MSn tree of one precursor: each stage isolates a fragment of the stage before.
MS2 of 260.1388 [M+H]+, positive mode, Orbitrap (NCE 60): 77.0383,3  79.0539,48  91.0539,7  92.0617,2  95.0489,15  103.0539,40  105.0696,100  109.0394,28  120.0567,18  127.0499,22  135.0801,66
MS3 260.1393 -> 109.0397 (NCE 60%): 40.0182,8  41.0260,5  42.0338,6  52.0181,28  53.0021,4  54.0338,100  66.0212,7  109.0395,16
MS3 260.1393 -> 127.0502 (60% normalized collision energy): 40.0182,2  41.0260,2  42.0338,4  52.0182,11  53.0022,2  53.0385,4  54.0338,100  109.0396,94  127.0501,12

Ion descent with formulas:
C14H18N3O2+ -(C9H13NO)-> C5H5N2O+
Q: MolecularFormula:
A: C14H17N3O2
Q: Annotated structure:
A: COc1ccc(C(C)NC(=O)c2ccn(C)n2)cc1
